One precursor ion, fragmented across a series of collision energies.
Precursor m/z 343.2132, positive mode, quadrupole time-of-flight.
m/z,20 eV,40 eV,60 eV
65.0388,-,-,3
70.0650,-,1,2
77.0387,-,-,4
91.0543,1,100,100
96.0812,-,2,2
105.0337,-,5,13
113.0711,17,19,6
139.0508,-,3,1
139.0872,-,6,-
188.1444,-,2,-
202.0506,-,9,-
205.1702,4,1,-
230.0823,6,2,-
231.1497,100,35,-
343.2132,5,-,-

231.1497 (C14H19N2O+) rules the low-energy spectrum, and 91.0543 (C7H7+) rules the high-energy one.
What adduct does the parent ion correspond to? [M+H]+. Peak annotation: 231.1497 C14H19N2O+, 113.0711 C5H9N2O+, 91.0543 C7H7+. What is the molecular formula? C19H26N4O2. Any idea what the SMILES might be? n1c(NC(=O)NCC2CCN(Cc3ccccc3)CC2)oc(C)c1C.
